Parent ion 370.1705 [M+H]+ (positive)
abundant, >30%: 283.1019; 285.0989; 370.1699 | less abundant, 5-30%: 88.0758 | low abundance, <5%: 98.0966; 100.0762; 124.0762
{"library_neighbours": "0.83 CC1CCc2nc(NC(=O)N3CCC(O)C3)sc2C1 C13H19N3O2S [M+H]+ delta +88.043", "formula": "C18H25ClFN3O2", "fragments": "283.1019 C14H17ClFN2O+, 98.0966 C6H12N+, 88.0758 C4H10NO+", "neutral_losses": "C4H9NO (morpholine) to 283.1019", "smiles": "CC1(N2CCOCC2)CCN(C(=O)NCc2ccc(Cl)cc2F)CC1", "instrument": "Bruker timsTOF Pro 2", "collision_energy": "20 eV", "ccs": "178.3"}
